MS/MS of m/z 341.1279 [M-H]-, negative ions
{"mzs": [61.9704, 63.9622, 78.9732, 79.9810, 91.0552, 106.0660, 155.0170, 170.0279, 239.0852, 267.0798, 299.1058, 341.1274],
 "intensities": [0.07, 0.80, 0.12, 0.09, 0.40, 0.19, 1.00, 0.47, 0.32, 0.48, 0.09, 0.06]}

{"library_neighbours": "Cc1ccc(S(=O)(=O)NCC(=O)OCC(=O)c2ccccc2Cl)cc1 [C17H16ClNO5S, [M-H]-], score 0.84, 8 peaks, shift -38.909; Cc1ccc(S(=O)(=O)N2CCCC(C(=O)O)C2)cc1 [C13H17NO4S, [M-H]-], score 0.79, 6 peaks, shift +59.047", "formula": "C14H22N4O4S", "fragments": "170.0279 C7H8NO2S-, 155.0170 C7H7O2S-, 91.0552 C7H7-, 79.9810 H2NO2S-, 78.9732 HNO2S-, 63.9622 O2S-, 61.9704 NOS-", "rdbe": "6", "class": "Organic acids and derivatives > Carboxylic acids and derivatives > Amino acids, peptides, and analogues", "smiles": "COC(=O)C(CCCN=C(N)N)NS(=O)(=O)c1ccc(C)cc1", "name": "Tame", "instrument": "Orbitrap ID-X, MSn scans merged into one pseudo-MS2", "collision_energy": "merged NCE 20/30/40/60"}
